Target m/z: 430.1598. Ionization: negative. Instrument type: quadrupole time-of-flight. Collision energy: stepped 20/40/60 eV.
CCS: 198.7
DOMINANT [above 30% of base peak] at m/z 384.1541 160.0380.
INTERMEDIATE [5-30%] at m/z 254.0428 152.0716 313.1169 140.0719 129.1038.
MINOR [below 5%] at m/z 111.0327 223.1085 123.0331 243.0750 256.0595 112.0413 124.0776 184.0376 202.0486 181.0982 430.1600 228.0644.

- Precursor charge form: [M+HCOO]-
- In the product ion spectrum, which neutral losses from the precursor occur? CH2O2 (formic acid from the adduct) to 384.1541
- Empirical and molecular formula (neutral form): C18H22F3N3O3
- Structure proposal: CCNC(=O)CN(CC)C(=O)C1CC(=O)N(c2cccc(C(F)(F)F)c2)C1
